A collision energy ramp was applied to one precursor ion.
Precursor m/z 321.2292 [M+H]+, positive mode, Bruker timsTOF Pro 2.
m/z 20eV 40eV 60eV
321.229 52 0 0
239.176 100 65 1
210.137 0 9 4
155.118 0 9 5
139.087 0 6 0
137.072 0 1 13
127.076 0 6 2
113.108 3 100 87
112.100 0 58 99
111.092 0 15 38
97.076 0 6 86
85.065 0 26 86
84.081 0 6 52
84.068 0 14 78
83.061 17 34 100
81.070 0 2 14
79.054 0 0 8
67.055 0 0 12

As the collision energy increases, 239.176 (C13H23N2O2+) gives way to 83.061 (C4H7N2+) as the dominant ion.
Q: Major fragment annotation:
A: 239.176 C13H23N2O2+, 137.072 C7H9N2O+, 113.108 C6H13N2+, 112.100 C6H12N2+, 111.092 C6H11N2+, 97.076 C5H9N2+, 85.065 C5H9O+, 84.081 C5H10N+
Q: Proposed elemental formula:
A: C17H28N4O2
Q: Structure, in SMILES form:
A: CCN1CCN(C(=O)CC2CCCCO2)CC1c1nccn1C
